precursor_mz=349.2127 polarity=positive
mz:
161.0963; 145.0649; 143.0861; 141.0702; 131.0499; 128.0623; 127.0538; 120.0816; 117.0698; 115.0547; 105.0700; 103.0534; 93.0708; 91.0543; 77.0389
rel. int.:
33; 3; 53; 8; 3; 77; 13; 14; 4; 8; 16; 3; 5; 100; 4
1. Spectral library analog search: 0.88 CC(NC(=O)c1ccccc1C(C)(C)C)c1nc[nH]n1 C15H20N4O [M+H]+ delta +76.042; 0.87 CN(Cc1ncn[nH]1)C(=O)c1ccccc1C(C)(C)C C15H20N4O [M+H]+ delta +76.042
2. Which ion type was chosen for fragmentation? [M+H]+
3. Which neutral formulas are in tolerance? C19H28N2O4 (+1.5 ppm), C17H33O5P (-3.3 ppm), C15H24N8O2 (+9.2 ppm); 30 CHNOPSFCl formulas within 10 ppm
4. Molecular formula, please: C19H28N2O4
5. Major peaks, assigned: 161.0963 C11H13O+; 143.0861 C11H11+; 141.0702 C11H9+; 128.0623 C10H8+; 127.0538 C10H7+; 120.0816 C8H10N+; 115.0547 C9H7+; 77.0389 C6H5+
6. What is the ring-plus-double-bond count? 7
7. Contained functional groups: carboxylic acid, amide, tertiary amine, benzene ring, morpholine
8. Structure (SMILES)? CN(CC(=O)O)CC1CN(C(=O)c2ccccc2C(C)(C)C)CCO1
9. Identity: 2-({[4-(2-tert-butylbenzoyl)morpholin-2-yl]methyl}(methyl)amino)acetic acid
10. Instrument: Bruker timsTOF Pro 2
11. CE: 60 eV
12. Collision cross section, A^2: 182.3
